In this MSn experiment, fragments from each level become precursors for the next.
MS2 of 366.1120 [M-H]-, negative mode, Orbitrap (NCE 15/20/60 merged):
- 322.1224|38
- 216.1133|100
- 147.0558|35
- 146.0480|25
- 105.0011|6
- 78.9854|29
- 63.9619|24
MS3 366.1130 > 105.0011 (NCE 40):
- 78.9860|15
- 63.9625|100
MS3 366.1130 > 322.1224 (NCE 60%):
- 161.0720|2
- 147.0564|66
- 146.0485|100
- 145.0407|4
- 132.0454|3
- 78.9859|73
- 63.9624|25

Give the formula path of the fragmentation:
C16H20N3O5S- -(C13H15N3O3)-> C3H5O2S-
C16H20N3O5S- -(CO2)-> C15H20N3O3S-
Formula: C16H21N3O5S
Smiles: c12cc(C)ccc1oc(N1CCN(CCS(=O)(=O)CC(=O)O)CC1)n2
